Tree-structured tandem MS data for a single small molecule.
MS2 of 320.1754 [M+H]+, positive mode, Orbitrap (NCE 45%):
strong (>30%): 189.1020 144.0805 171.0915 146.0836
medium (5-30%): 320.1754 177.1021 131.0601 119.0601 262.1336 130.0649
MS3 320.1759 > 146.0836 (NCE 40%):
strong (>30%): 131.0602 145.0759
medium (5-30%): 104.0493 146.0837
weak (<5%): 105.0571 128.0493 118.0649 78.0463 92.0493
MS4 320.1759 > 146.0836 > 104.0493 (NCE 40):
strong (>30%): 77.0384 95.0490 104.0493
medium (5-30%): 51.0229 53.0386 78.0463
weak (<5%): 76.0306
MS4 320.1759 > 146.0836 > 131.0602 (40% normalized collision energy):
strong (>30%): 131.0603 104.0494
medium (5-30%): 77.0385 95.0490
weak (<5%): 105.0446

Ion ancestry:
C20H22N3O+ -(C11H12NO)-> C9H10N2+ -(C2H4N)-> C7H6N+
C20H22N3O+ -(C11H12NO)-> C9H10N2+ -(CH3)-> C8H7N2+
What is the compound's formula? C20H21N3O. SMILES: Cc1[nH]c2ccccc2c1Cc1nc2ccccc2n1CC(C)O.
